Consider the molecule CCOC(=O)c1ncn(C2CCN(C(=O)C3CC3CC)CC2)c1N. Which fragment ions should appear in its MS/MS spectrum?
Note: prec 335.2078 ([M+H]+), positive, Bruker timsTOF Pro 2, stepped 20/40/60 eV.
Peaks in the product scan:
high (30-100%): [289.1664 [C15H21N4O2+] 335.2079 [C17H27N4O3+]]
mid (5-30%): [84.0817 [C5H10N+] 97.0655 [C6H9O+] 180.1393 [C11H18NO+] 307.1775 [C15H23N4O3+]]
low (0-5%): [110.0357 [C4H4N3O+] 110.0609 [C6H8NO+]]
